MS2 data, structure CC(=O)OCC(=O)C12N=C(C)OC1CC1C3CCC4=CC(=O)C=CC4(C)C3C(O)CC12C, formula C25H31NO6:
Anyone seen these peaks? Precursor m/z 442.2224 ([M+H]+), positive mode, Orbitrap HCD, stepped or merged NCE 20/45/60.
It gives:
43.0178,0.146
68.0493,0.131
96.0442,0.314
121.0646,0.473
124.0392,0.698
135.0804,0.176
138.0549,0.155
142.0498,1.000
147.0804,0.487
159.0805,0.107
171.0806,0.136
173.0963,0.090
225.1279,0.204
312.1969,0.245
400.2135,0.135
442.2223,0.979
